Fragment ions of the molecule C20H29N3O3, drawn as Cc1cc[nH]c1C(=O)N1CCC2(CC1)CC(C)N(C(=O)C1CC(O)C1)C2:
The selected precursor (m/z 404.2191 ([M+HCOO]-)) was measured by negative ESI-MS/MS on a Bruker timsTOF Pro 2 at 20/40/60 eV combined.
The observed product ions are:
80.0500 4
123.0564 12
223.1813 2
258.1592 2
260.1778 8
302.1896 5
314.1872 26
358.2142 100
359.2109 6
CCS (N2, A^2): 197.8
